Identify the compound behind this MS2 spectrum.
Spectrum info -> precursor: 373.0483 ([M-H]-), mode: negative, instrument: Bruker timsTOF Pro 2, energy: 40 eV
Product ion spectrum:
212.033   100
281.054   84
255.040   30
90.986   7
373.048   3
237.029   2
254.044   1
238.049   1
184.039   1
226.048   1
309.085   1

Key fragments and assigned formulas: 281.054 C13H8F3N2O2-, 212.033 C10H5F3NO-, 90.986 C2H3O2S-
Label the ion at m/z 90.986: C2H3O2S-
Molecular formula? C15H13F3N2O4S
How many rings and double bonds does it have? 9
In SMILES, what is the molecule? c1c(C(F)(F)F)ccc2cc(C(=O)N3CCS(=O)(=O)CC3)c(=O)[nH]c12
